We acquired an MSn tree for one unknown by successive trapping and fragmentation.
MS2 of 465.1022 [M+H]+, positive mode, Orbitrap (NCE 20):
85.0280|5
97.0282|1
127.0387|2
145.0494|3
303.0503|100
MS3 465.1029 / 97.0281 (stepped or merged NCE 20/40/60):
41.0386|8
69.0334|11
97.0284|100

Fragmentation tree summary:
C21H21O12+, minus C16H16O10 gives C5H5O2+
{"formula": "C21H20O12", "smiles": "O=c1c(OC2OC(CO)C(O)C(O)C2O)c(-c2ccc(O)c(O)c2)oc2cc(O)cc(O)c12", "reported_from": "Hypericum perforatum, Malus pumila, Malus domestica and 1007 more"}
